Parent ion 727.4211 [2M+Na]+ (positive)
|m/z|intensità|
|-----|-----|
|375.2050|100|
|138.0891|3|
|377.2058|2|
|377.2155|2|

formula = C22H28N2O2
fragments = 375.2050 C22H28N2NaO2+
smiles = O=C(NCCC(c1ccccc1)c1ccccc1)N1CCCC(CO)C1
instrument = Bruker timsTOF Pro 2
collision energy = 60 eV
ccs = 276.0
